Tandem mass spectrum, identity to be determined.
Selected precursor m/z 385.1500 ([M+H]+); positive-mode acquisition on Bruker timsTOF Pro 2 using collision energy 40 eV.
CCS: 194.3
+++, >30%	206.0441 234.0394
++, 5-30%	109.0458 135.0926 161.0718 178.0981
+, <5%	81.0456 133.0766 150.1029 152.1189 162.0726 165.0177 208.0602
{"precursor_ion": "C20H22FN4OS+", "fragments": "234.0394 C12H9FNOS+, 206.0441 C11H9FNS+, 109.0458 C7H6F+", "diagnostic_ions": "109.0458 = fluorobenzyl", "formula": "C20H21FN4OS", "rdbe": "12", "smiles": "Cc1nc(Cc2ccc(F)cc2)sc1C(=O)N1CCCC(c2ccn[nH]2)C1"}
